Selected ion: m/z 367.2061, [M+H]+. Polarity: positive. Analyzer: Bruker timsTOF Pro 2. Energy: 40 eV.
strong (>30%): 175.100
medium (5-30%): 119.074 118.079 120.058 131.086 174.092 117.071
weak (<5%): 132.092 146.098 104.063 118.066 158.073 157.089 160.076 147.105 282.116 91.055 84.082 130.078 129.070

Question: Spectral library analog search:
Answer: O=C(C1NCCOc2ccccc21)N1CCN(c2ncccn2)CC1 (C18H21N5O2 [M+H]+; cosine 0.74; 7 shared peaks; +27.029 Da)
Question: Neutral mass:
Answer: 366.1977
Question: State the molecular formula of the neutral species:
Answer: C19H30N2O3S
Question: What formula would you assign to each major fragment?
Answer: 175.100 C11H13NO+, 119.074 C8H9N+, 118.079 C9H10+
Question: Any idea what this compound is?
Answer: N-({4-[(piperidin-1-yl)methyl]phenyl}methyl)-2-(propane-1-sulfonyl)propanamide
Question: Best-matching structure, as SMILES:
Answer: CCCS(=O)(=O)C(C)C(=O)NCc1ccc(CN2CCCCC2)cc1
